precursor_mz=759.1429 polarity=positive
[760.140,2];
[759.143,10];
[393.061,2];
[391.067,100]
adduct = [2M+Na]+
formula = C18H16N4OS2
instrument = Bruker timsTOF Pro 2
collision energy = 20 eV
ccs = 269.4
